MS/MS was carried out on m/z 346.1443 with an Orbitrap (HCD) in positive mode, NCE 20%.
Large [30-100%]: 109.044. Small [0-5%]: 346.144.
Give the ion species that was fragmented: [M+H]+
Proposed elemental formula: C19H20FNO4
Key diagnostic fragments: 109.044 = fluorobenzyl
Propose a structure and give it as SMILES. CC1CCN(C(=O)c2cc(=O)c(OCc3ccc(F)cc3)co2)CC1
